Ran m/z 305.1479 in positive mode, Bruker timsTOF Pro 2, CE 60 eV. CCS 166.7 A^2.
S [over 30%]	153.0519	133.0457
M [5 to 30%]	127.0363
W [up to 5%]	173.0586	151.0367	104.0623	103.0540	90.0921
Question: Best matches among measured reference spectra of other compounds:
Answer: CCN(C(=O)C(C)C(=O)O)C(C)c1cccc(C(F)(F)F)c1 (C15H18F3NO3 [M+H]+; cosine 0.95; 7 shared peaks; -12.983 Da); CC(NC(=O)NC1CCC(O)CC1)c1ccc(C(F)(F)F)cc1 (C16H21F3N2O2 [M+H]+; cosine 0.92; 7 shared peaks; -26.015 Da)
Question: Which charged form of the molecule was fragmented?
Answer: [M+H]+
Question: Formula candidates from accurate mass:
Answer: C14H19F3N2O2 (+2.5 ppm), C12H16N8O2 (+3.3 ppm), C8H21FN4O7 (+3.9 ppm); 30 CHNOPSFCl formulas within 10 ppm
Question: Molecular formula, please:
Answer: C14H19F3N2O2
Question: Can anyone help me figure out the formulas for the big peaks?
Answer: 104.0623 C8H8+, 90.0921 C4H12NO+
Question: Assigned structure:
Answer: CCC(CO)NC(=O)NC(C)c1ccc(C(F)(F)F)cc1
Question: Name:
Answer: 3-(1-hydroxybutan-2-yl)-1-[(1R)-1-[4-(trifluoromethyl)phenyl]ethyl]urea
